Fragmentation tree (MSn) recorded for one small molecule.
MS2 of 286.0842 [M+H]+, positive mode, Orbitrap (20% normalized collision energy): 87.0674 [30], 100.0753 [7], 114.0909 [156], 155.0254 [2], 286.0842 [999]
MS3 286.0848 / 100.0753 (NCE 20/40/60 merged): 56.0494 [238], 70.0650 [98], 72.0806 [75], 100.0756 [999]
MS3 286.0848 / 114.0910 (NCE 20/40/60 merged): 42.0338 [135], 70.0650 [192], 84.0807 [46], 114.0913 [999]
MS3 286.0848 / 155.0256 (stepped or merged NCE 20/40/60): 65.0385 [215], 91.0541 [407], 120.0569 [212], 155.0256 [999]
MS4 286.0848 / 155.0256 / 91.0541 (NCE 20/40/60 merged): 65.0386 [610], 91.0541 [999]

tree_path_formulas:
C13H17ClNO4+, minus C8H7ClO3 gives C5H10NO+
C13H17ClNO4+, minus C7H5ClO3 gives C6H12NO+
C13H17ClNO4+, minus C5H9NO3 gives C8H8ClO+
Formula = C13H16ClNO4
Smiles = O=C(O)c1ccc(OCCN2CCOCC2)c(Cl)c1
